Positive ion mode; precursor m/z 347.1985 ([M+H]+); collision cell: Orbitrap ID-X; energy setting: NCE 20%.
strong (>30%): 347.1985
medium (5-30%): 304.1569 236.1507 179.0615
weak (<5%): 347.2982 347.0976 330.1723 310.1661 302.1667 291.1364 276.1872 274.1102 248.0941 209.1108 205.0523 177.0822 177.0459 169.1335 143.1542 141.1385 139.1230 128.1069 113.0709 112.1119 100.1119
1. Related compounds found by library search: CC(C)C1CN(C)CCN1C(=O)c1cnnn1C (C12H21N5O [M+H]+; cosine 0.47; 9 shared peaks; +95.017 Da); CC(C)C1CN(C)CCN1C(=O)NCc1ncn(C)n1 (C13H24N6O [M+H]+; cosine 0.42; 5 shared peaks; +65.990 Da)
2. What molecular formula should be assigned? C17H23FN6O
3. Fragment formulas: 304.1569 C15H19FN5O+; 236.1507 C11H18N5O+; 143.1542 C8H19N2+
4. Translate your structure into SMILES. Fc1ccccc1Nc1n[nH]nc1C(=O)N1CCN(CC(C)C)CC1
5. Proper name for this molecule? {5-[(2-fluorophenyl)amino]-1H-1,2,3-triazol-4-yl}[4-(2-methylpropyl)piperazin-1-yl]methanone
